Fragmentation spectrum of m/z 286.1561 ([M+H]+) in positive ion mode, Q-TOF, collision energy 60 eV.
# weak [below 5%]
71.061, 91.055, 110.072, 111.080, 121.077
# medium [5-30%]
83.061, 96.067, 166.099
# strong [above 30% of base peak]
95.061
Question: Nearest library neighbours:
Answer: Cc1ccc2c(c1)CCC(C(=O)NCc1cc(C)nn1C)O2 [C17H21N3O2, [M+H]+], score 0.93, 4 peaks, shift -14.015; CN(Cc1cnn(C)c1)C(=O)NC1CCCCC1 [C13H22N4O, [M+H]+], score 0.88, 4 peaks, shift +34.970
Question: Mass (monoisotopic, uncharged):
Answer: 285.1477
Question: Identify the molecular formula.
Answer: C16H19N3O2
Question: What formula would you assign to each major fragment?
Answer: 166.099 C8H12N3O+, 95.061 C5H7N2+, 83.061 C4H7N2+
Question: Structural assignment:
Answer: Cc1ccc2c(c1)CCC(C(=O)NCc1cncn1C)O2
Question: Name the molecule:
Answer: 6-methyl-N-[(1-methyl-1H-imidazol-5-yl)methyl]-3,4-dihydro-2H-1-benzopyran-2-carboxamide
